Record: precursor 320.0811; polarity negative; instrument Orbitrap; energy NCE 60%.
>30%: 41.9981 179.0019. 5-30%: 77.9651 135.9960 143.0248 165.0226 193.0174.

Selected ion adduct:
[M-H]-
Exact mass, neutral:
321.0880
What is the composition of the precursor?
C15H15ClN3O3-
Neutral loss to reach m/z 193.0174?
C6H9NO2
Any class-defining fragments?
41.9981 = cyanate
Formula:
C15H16ClN3O3
Rings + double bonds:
9
Annotation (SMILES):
O=C(Cn1cnc2cc(Cl)ccc2c1=O)NCC1CCCO1
